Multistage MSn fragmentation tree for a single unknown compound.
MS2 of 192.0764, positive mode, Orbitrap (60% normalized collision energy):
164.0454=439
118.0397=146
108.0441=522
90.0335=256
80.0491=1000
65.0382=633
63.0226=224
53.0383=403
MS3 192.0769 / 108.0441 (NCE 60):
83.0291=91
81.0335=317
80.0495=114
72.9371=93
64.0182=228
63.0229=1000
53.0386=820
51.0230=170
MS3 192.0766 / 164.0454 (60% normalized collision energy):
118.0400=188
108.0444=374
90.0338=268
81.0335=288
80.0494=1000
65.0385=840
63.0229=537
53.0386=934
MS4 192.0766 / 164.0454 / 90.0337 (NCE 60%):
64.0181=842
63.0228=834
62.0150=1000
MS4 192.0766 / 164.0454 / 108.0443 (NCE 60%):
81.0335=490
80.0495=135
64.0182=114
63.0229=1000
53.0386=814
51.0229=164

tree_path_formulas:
C9H10N3O2+, minus C2H4 gives C7H6N3O2+, minus CN2O gives C6H6NO+
Adduct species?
[M+H]+
Give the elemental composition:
C9H9N3O2
Molecular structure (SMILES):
CCn1nnc2cc(C(=O)O)ccc21
